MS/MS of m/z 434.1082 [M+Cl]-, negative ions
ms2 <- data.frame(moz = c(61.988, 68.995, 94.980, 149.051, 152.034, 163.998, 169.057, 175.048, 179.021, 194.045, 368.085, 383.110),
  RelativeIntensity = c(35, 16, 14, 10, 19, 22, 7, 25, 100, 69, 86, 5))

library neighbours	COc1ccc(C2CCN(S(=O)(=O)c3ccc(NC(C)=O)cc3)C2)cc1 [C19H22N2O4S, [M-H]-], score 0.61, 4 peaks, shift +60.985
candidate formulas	C10H26N9O2PS2 (-0.1 ppm), C15H21N5O8 (-0.5 ppm), C14H25NO12 (+2.8 ppm), C14H19F2N9OS (-3.3 ppm), C18H20F3N3O4 (-4.5 ppm); 65 CHNOPSFCl formulas within 5 ppm
formula	C18H20F3N3O4
smiles	COc1cc(NC(=O)Cn2nc(C(F)(F)F)c3c2CCC3)cc(OC)c1OC
instrument	Orbitrap ID-X
collision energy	NCE 60
